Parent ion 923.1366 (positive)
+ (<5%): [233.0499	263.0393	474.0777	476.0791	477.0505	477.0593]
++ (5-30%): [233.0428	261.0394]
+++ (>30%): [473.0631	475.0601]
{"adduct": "[2M+Na]+", "formula": "C20H17ClF2N4O2S", "instrument": "Bruker timsTOF Pro 2", "collision_energy": "60 eV", "ccs": "265.2"}
